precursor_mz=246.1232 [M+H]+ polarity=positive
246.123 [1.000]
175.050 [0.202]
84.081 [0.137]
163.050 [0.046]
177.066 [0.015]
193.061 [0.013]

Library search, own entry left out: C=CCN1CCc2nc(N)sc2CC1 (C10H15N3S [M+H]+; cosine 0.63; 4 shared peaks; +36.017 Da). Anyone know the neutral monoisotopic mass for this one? 245.1164. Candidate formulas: C10H19ClF3N (+0.5 ppm), C13H15N3O2 (-2.1 ppm), C8H15F4N3O (+3.3 ppm); 5 CHNOPSFCl formulas within 5 ppm. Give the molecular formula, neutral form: C13H15N3O2. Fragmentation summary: 175.050 C9H7N2O2+, 163.050 C8H7N2O2+, 84.081 C5H10N+. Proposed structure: O=C(O)c1cccn2cc(CN3CCCC3)nc12. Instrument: Orbitrap ID-X. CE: NCE 20.
